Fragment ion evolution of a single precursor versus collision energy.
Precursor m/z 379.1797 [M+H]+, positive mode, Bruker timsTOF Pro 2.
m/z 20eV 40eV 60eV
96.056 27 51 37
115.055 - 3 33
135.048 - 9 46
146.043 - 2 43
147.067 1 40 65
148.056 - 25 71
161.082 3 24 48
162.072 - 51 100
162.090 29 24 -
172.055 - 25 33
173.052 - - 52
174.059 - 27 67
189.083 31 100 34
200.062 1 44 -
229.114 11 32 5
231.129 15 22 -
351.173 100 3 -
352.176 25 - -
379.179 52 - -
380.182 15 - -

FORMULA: C19H19FN8
SMILES: CC1(C)Cc2c(cnn2-c2ccc(F)cc2)CN(c2nccn3nnnc23)C1
